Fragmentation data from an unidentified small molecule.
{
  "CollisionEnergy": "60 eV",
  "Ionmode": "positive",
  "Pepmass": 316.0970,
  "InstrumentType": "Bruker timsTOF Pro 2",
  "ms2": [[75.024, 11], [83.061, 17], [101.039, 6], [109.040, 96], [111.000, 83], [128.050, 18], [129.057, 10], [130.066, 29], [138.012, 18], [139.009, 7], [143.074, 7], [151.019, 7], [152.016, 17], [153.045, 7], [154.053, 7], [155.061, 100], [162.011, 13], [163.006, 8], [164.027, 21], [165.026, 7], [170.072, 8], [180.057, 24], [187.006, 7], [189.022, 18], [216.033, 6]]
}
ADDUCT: [M+H]+
FORMULA: C15H14ClN5O
NAME: N-[1-(4-chlorophenyl)-4-methyl-1H-pyrazol-3-yl]-1-methyl-1H-pyrazole-5-carboxamide
SMILES: Cc1cn(-c2ccc(Cl)cc2)nc1NC(=O)c1ccnn1C
